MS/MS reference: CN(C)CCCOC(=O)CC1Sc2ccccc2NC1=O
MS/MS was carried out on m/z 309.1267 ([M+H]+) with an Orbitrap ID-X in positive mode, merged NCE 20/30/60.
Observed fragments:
- +++ [30-100%]: 58.0650, 86.0963, 164.0164, 309.1272
- ++ [5-30%]: 104.1069, 136.0215, 206.0272
- + [0-5%]: 188.0165, 264.0693
